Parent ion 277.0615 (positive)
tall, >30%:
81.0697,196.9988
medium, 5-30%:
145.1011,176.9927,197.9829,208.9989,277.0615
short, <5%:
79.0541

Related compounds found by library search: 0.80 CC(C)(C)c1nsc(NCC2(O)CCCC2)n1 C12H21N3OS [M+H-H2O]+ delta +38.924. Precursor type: [M+H-H2O]+. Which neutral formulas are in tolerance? C11H13F3N2O2S (-0.7 ppm), C10H16Cl2N4O2 (-0.8 ppm), C19H9F3 (-2.9 ppm); 26 CHNOPSFCl formulas within 5 ppm. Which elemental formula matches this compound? C11H13F3N2O2S. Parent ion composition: C11H12F3N2OS+. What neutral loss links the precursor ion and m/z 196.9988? C6H8. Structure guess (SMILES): O=C(NCC1(O)CCCC1)c1ncsc1C(F)(F)F. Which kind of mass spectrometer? Orbitrap ID-X. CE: 20% (normalized).
